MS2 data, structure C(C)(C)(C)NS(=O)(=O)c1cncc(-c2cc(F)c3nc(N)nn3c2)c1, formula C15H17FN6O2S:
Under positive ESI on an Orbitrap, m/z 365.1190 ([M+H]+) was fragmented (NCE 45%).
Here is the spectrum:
moderate (5-30%): [229.076]
major (above 30% of base peak): [309.056 [C11H10FN6O2S+]]
